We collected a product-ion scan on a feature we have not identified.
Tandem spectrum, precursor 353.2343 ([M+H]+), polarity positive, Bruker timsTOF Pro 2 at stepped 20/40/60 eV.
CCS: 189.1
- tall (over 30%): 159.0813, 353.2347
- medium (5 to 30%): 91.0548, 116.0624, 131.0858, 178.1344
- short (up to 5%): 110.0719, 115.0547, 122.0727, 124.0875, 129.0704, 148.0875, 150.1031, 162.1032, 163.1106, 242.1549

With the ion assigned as [M+H]+, the free molecule has mass 353.2343 - 1.0073 = 352.2270.
The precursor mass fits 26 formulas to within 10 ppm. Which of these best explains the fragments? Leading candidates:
C18H29FN4O2 -1.2 ppm, 99%
C21H28N4O +2.0 ppm, 100%
C19H33N2O2P -2.7 ppm, 90%
C18H32N4OS -7.5 ppm, 99%
C21H33FOS +9.7 ppm, 90%
On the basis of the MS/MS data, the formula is C21H28N4O (+2.0 ppm; 10 rings and double bonds).
The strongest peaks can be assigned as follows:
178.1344 C10H16N3+, loss of C11H13NO
159.0813 C11H11O+, loss of C10H18N4
131.0858 C10H11+, loss of C11H18N4O
116.0624 C9H8+, loss of C12H21N4O
91.0548 C7H7+, loss of C14H22N4O; benzyl/tropylium
Pieces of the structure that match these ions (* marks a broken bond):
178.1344 *C1CCCN(c2cc(C)nn2C)C1
159.0813 *C(=O)c1ccc(C)c2c1CCC2
131.0858 *c1ccc(C)c2c1CCC2
116.0624 *c1ccc(*)c2c1CCC2
Structure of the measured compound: N-[1-(1,3-dimethyl-1H-pyrazol-5-yl)piperidin-3-yl]-7-methyl-2,3-dihydro-1H-indene-4-carboxamide, C21H28N4O, Cc1cc(N2CCCC(NC(=O)c3ccc(C)c4c3CCC4)C2)n(C)n1.
